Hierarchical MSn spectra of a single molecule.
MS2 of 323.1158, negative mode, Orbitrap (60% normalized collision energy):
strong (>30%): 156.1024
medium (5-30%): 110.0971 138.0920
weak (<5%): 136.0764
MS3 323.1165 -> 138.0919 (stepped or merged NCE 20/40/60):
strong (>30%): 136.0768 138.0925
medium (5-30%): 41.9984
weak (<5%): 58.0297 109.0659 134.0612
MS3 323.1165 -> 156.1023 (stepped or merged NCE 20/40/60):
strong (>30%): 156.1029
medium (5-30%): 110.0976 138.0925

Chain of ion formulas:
C16H20ClN2O3- -(C8H8ClNO2)-> C8H12NO-
C16H20ClN2O3- -(C8H6ClNO)-> C8H14NO2-
1. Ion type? [M-H]-
2. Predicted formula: C16H21ClN2O3
3. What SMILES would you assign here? O=C(O)CCC1CCCCN1C(=O)NCc1cccc(Cl)c1
